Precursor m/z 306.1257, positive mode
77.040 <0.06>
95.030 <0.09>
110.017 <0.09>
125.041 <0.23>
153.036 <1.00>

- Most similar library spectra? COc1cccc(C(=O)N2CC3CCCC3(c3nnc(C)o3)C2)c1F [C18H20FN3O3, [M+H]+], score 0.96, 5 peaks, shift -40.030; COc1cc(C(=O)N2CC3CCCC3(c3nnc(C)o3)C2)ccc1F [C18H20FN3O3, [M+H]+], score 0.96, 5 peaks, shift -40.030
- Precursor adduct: [M+H]+
- Which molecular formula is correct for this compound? C15H16FN3O3
- Can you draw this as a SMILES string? COc1cccc(C(=O)N2CCC(c3nc(C)no3)C2)c1F
- Instrument: Bruker timsTOF Pro 2
- CE: 40 eV
- CCS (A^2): 168.4
